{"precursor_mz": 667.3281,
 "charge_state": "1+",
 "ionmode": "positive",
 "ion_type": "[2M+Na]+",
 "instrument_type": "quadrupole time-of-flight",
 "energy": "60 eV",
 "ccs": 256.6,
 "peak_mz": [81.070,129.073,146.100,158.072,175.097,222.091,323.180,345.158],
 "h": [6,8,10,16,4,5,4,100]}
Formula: C17H23FN2O3
Fragments: 345.158 C17H23FN2NaO3+
Groups: amide, benzene ring, aryl fluoride
Name: 5-(2,2-dimethylpropanamido)-2-fluoro-N-(oxan-3-yl)benzamide
Smiles: CC(C)(C)C(=O)Nc1ccc(F)c(C(=O)NC2CCCOC2)c1
